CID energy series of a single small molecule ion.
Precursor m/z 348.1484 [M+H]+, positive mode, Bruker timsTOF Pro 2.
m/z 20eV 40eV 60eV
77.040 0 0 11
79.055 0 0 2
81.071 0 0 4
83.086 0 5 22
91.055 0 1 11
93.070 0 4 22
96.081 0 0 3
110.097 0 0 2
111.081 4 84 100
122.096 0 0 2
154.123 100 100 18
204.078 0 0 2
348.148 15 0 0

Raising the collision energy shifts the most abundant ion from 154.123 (C9H16NO+) to 111.081 (C7H11O+).
{"fragments": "154.123 C9H16NO+; 111.081 C7H11O+; 93.070 C7H9+; 91.055 C7H7+; 83.086 C6H11+; 77.040 C6H5+", "formula": "C18H22ClN3O2", "smiles": "Clc1ccc(-c2noc(CCN3CCC4(CCCOC4)C3)n2)cc1"}
